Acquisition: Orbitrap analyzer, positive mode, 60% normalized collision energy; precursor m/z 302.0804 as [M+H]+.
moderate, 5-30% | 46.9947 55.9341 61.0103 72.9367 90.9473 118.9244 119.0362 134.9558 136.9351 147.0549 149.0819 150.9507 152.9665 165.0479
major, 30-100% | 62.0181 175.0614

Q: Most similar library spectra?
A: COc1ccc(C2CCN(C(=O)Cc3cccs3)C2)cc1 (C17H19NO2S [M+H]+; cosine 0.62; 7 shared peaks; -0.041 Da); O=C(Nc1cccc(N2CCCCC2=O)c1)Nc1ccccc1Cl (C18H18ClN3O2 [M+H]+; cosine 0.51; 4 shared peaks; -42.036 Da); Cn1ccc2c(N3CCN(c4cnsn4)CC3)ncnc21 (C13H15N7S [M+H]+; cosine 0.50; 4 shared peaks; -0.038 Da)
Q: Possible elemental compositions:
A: C14H12ClN5O (+0.3 ppm), C6H14Cl2FN9 (-0.7 ppm), C12H16FN3OS2 (+4.1 ppm); 25 CHNOPSFCl formulas within 5 ppm
Q: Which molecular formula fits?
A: C14H12ClN5O
